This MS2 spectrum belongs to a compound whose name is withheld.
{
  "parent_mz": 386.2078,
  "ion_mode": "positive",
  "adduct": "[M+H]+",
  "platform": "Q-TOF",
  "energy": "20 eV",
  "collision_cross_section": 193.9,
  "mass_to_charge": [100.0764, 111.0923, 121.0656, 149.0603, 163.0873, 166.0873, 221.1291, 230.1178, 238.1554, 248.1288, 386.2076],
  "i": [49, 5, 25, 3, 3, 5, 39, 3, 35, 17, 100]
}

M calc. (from [M+H]+): 386.2078 - 1.0073 = 385.2005 Da
Searched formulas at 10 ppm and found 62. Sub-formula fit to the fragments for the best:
C14H27N9O2S -0.8 ppm, 100%
C21H27N3O4 +1.0 ppm, 100%
C16H28ClN7O2 +3.2 ppm, 100%
C15H28N7O3P +3.6 ppm, 100%
Result: C21H27N3O4 (+1.0 ppm, RDBE 10). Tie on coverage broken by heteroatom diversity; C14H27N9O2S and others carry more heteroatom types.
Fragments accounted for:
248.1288 C14H18NO3+, loss of C7H10N2O
238.1554 C12H20N3O2+, loss of C9H8O2
221.1291 C12H17N2O2+, loss of C9H11NO2
166.0873 C9H12NO2+, loss of C12H16N2O2
121.0656 C8H9O+, loss of C13H19N3O3
111.0923 C6H11N2+, loss of C15H17NO4
100.0764 C5H10NO+, loss of C16H18N2O3
These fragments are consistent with N-[4-(3-cyclopentyl-1,2,4-oxadiazol-5-yl)oxan-4-yl]-2-(3-methoxyphenyl)acetamide, C21H27N3O4 (COc1cccc(CC(=O)NC2(c3nc(C4CCCC4)no3)CCOCC2)c1).
